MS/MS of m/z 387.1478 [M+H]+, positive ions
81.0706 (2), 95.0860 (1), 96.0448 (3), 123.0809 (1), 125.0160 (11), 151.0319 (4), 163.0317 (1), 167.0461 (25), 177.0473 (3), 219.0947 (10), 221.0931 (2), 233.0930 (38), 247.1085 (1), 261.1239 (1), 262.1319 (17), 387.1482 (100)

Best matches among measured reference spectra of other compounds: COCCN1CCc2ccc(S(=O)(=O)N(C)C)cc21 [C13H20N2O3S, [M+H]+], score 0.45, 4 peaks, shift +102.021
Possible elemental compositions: C21H23ClN2O3 (+2.1 ppm), C11H24ClFN8O2S (-2.7 ppm), C14H17F3N8O2 (-5.5 ppm), C13H24F2N4O5S (-7.8 ppm); 123 CHNOPSFCl formulas within 10 ppm
Neutral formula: C21H23ClN2O3
What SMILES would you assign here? O=C1NC(=O)C2CN(C(=O)C3(Cc4ccc(Cl)cc4)CC4CCC3C4)CC12
Instrument: Bruker timsTOF Pro 2
Energy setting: 20/40/60 eV combined
Collision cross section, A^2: 185.5
